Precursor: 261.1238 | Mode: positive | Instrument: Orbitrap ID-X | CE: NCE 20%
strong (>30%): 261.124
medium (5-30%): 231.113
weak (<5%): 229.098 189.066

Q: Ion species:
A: [M+H]+
Q: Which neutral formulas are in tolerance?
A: C14H16N2O3 (+1.7 ppm), C9H19F3N2OS (-1.9 ppm), C12H18F2N2S (+2.5 ppm); 10 CHNOPSFCl formulas within 5 ppm
Q: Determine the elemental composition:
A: C14H16N2O3
Q: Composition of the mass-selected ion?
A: C14H17N2O3+
Q: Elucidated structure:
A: CN1Cc2c(NC(=O)C3(C)COC3)cccc2C1=O
